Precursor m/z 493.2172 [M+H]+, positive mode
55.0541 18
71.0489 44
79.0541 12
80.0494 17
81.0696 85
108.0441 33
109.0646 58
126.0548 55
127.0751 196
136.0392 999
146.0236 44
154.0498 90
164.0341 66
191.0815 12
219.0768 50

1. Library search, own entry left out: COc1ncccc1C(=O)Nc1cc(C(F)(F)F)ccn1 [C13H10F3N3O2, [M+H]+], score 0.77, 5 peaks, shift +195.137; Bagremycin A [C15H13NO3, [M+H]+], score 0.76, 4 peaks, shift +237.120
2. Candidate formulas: C17H33Cl2F3N8O (-1.5 ppm), C24H32N2O9 (-1.7 ppm), C23H35F2O7P (+2.2 ppm); 140 CHNOPSFCl formulas within 5 ppm
3. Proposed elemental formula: C24H32N2O9
4. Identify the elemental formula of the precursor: C24H33N2O9+
5. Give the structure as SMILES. CC=C(NC(=O)c1cccc(NC=O)c1O)C(=O)OC(C)C(OC(=O)C(C)CC)C(CC)C(=O)O
6. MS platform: Orbitrap ID-X
7. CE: 60% (normalized)
